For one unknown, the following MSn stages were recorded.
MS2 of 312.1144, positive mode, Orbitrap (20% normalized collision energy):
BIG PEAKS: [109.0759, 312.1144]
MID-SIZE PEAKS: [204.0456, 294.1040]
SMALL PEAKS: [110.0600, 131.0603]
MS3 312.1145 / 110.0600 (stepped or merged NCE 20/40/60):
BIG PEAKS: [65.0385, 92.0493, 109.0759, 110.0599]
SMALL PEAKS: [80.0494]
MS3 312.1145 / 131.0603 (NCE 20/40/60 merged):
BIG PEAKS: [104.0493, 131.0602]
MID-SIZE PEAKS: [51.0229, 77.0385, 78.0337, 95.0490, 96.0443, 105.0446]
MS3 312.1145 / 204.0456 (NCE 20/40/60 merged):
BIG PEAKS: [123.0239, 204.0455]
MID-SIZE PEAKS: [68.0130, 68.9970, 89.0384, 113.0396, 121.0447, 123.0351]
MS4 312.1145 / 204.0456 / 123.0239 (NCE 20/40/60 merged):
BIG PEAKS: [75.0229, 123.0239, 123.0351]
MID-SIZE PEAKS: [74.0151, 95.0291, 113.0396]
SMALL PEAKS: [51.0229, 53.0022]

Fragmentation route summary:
C17H15FN3O2+, minus C9H8FNO2 gives C8H7N2+
C17H15FN3O2+, minus C6H8N2 gives C11H7FNO2+
Which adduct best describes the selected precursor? [M+H]+
Formula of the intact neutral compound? C17H14FN3O2
SMILES: O=C(Cc1cc(-c2ccccc2F)on1)NCc1ccccn1
